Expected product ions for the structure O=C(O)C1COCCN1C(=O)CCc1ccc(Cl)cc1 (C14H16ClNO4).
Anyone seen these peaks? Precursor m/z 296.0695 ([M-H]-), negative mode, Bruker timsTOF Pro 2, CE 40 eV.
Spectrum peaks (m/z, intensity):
130.051 25
137.016 3
139.032 21
165.012 3
183.022 100
